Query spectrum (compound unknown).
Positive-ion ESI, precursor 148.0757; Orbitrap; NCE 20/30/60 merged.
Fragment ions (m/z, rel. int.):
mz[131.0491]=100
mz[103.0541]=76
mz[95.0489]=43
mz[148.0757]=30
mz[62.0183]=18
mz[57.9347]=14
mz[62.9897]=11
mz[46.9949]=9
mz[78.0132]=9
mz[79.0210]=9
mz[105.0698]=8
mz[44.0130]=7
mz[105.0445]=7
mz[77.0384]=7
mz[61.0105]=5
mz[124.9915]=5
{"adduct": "[M+H]+", "neutral_mass": "147.0684", "precursor_ion": "C9H10NO+", "fragments": "131.0491 C9H7O+; 105.0698 C8H9+; 103.0541 C8H7+; 77.0384 C6H5+; 44.0130 CH2NO+", "neutral_losses": "H3N (ammonia) to 131.0491, CHNO (isocyanic acid) to 105.0698, CH3NO (formamide (or NH3 + CO)) to 103.0541", "diagnostic_ions": "77.0384 = phenyl", "formula": "C9H9NO", "rdbe": "6", "class": "Cinnamic acid amides", "np_class": "Shikimates and Phenylpropanoids / Phenylpropanoids (C6-C3)", "groups": "amide; benzene ring", "smiles": "NC(=O)C=Cc1ccccc1", "name": "Cinnamamide"}
